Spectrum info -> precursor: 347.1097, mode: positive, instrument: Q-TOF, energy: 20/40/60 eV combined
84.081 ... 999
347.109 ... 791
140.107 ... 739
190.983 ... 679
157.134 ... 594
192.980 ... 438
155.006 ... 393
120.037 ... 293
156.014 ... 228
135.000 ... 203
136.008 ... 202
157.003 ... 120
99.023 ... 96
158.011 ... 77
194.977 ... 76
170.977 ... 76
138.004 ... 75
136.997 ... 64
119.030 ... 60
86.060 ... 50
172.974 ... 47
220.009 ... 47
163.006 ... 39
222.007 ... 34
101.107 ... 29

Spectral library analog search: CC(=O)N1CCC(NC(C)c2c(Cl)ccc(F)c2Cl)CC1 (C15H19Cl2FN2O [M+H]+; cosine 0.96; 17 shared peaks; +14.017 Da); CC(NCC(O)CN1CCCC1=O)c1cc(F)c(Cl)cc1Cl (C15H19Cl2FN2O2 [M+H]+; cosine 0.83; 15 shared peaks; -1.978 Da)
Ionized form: [M+H]+
Proposed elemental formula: C16H21Cl2FN2O
How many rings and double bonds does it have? 6
Name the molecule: 1-(4-{[1-(2,6-dichloro-3-fluorophenyl)ethyl]amino}piperidin-1-yl)propan-1-one
Can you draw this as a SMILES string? CCC(=O)N1CCC(NC(C)c2c(Cl)ccc(F)c2Cl)CC1
